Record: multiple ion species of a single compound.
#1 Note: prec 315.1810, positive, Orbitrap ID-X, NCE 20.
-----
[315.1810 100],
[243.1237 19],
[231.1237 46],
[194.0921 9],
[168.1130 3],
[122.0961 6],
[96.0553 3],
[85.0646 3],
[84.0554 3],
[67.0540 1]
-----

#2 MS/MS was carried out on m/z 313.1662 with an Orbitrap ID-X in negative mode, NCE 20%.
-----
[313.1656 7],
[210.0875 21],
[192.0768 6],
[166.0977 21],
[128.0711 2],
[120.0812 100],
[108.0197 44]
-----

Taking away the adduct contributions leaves 314.1737 from 315.1810 as [M+H]+, 314.1735 from 313.1662 as [M-H]-.
Give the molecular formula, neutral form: C17H22N4O2
Major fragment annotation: from the [M+H]+ precursor, 243.1237 C13H15N4O+, 231.1237 C12H15N4O+, 194.0921 C9H12N3O2+, 168.1130 C8H14N3O+, 122.0961 C8H12N+
Enter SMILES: Cc1ccc(NC(=O)Nc2cnn(C3CCOCC3)c2)cc1C
